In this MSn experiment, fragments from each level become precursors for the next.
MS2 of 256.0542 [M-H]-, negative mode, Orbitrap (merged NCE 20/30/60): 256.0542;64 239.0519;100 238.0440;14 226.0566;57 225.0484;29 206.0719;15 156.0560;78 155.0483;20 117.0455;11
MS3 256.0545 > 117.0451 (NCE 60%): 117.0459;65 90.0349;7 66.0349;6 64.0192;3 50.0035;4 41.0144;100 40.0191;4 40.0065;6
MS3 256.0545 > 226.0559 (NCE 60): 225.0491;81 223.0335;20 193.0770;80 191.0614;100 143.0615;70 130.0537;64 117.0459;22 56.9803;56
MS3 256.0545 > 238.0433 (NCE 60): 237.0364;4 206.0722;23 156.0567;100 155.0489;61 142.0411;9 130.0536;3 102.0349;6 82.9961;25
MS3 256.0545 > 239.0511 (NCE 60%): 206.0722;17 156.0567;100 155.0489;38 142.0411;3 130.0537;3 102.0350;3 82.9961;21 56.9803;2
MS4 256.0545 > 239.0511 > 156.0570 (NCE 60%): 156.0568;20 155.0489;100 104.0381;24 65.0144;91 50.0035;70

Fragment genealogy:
C13H10N3OS- -(C6H5NOS)-> C7H5N2-
C13H10N3OS- -(NO)-> C13H10N2S-
C13H10N3OS- -(H2O)-> C13H8N3S-
C13H10N3OS- -(HO)-> C13H9N3S- -(C4H3S)-> C9H6N3-
1. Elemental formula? C13H11N3OS
2. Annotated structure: ON=C(Cc1nc2ccccc2[nH]1)c1cccs1
3. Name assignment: (1Z)-2-(1H-benzimidazol-2-yl)-1-thien-2-ylethanone oxime
